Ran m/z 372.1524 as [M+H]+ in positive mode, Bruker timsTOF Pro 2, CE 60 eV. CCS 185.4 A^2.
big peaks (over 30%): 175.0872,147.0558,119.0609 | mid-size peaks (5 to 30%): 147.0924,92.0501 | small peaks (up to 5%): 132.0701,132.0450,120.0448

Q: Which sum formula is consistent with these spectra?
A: C20H19F2N3O2
Q: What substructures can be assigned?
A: amide, benzene ring, imidazole, aryl fluoride
Q: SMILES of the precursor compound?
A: c1cc(F)c2c(c1F)CN(C(=O)Cn1c(=O)n(CC)c3ccccc31)CC2
